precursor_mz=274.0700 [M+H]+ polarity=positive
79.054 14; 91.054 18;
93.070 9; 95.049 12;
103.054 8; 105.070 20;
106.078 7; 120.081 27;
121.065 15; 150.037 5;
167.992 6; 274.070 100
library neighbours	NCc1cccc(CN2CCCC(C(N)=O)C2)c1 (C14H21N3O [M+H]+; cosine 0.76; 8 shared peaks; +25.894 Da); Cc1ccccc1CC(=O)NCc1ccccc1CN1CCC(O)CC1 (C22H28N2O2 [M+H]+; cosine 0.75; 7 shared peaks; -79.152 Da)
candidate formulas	C7H14ClF2N5S (+0.3 ppm), C15H12FNOS (+1.3 ppm), C8H16ClNO7 (+4.4 ppm); 13 CHNOPSFCl formulas within 5 ppm
formula	C15H12FNOS
fragments	167.992 C7H3FNOS+; 106.078 C8H10+; 105.070 C8H9+; 103.054 C8H7+; 93.070 C7H9+; 91.054 C7H7+
smiles	Cc1ccc(C)c(-n2sc3cc(F)ccc3c2=O)c1
instrument	Orbitrap ID-X
collision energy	NCE 20/45/60 merged
